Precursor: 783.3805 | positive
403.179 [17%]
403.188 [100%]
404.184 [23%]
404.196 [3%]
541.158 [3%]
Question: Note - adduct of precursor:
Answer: [2M+Na]+
Question: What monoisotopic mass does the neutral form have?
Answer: 380.1961
Question: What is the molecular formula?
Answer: C20H24N6O2
Question: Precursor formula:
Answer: C40H48N12NaO4+
Question: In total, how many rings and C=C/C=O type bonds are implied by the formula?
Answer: 12
Question: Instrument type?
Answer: Bruker timsTOF Pro 2
Question: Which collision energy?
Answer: 60 eV
Question: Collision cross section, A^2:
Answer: 270.2
